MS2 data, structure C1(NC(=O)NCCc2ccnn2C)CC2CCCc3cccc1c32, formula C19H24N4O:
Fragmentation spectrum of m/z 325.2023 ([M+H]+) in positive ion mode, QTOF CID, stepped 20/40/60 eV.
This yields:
mz = np.array([157.102, 109.076, 129.070, 126.103, 169.109, 325.202, 142.078, 115.055, 128.062, 152.082, 97.076, 141.070, 91.055])
rel_int = np.array([100, 53, 39, 29, 25, 16, 11, 11, 8, 7, 4, 3, 3])
Ion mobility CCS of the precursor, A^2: 181.4
